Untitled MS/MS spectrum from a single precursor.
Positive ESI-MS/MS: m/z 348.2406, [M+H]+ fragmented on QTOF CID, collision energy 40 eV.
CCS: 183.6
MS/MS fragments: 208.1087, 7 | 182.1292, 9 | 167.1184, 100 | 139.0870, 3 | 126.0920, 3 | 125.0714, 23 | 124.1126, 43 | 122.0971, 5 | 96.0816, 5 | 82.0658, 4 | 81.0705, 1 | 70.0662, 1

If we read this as [M+H]+, the neutral should be 348.2406 - 1.0073 = 347.2333 Da.
Candidates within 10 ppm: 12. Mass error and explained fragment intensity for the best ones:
C15H30FN5O3 +0.2 ppm, 100%
C16H34N3O3P -1.3 ppm, 97%
C18H29N5O2 +3.5 ppm, 100%
C13H30ClN9 +5.9 ppm, 100%
C13H27F2N9 -7.0 ppm, 97%
Fragment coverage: C18H29N5O2 equals C13H30ClN9. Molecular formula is C18H29N5O2 (+3.5 ppm, RDBE 7).
Consistent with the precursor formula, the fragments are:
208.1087 C10H14N3O2+, loss of C8H16N2
182.1292 C9H16N3O+, loss of C9H14N2O
167.1184 C9H15N2O+, loss of C9H15N3O
125.0714 C6H9N2O+, loss of C12H21N3O
124.1126 C8H14N+, loss of C10H16N4O2
Best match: C=CCN1CCC(NC(=O)N2CCCC(Cc3nc(C)no3)C2)CC1 [C18H29N5O2]
